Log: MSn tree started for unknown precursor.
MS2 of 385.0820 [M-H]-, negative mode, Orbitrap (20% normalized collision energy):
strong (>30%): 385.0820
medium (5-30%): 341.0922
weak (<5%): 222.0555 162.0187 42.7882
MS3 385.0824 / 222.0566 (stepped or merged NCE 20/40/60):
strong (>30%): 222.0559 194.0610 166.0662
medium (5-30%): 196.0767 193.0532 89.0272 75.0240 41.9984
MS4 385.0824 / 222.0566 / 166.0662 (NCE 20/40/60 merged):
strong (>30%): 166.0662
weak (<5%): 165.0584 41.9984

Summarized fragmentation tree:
C22H13N2O5-, minus C8H5NO3 gives C14H8NO2-, minus C2O2 gives C12H8N-
{"formula": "C22H14N2O5", "smiles": "N(C(=O)c1ccc2c(c1)C(=O)N(c1ccccc1)C2=O)c1cccc(C(=O)O)c1"}
